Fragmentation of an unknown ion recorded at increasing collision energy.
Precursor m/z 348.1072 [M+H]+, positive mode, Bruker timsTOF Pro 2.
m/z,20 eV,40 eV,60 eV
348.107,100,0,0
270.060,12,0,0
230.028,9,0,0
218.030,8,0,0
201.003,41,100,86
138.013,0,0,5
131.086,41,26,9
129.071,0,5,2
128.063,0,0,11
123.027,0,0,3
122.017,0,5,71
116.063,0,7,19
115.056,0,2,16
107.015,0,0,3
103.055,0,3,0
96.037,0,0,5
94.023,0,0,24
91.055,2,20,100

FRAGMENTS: 270.060 C12H13FNO3S+, 201.003 C8H6FO3S+, 122.017 C7H3FO+, 94.023 C6H3F+
FORMULA: C18H18FNO3S
SMILES: CS(=O)(=O)c1ccc(F)c(C(=O)N2CCCC2c2ccccc2)c1
